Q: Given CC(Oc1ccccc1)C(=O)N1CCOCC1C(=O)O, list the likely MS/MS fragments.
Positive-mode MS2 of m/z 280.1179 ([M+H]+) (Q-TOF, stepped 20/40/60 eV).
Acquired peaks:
# peak_mz | RA
77.040 | 73
86.062 | 43
121.065 | 100
121.074 | 20
